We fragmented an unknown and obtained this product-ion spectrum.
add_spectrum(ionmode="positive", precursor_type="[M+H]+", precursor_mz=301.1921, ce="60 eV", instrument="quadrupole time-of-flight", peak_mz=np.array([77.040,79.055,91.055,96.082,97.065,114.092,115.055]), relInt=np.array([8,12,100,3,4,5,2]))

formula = C18H24N2O2
smiles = C(=O)(NC1CC2CCC1O2)NC(c1ccccc1)C1CCC1
